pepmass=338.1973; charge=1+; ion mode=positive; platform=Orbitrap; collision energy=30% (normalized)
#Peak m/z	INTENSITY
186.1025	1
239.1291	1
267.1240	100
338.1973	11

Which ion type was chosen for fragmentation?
[M+H]+
Which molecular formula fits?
C19H23N5O
Main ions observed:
267.1240 C15H15N4O+
Does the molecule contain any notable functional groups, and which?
lactam, tertiary amine, pyridine, pyrrolidine, pyrimidine
Compound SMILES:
Cc1nc(-c2cccnc2)nc2c1CCC(=O)N2CCN1CCCC1
Which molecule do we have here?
4-METHYL-2-(PYRIDIN-3-YL)-8-[2-(PYRROLIDIN-1-YL)ETHYL]-5H,6H,7H,8H-PYRIDO[2,3-D]PYRIMIDIN-7-ONE
